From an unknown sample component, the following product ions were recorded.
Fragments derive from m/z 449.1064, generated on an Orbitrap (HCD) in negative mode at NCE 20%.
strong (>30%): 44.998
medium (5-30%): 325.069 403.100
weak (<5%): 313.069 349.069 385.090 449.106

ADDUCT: [M+HCOO]-
NEUTRAL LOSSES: CH2O2 (formic acid from the adduct) to 403.100
FORMULA: C21H21FO5S
GROUPS: alcohol, benzene ring, thiophene, aryl fluoride
SMILES: OC1C(O)C(CO)OC(c2ccc(F)c(Cc3cc4ccccc4s3)c2)C1O
NAME: Ipragliflozin
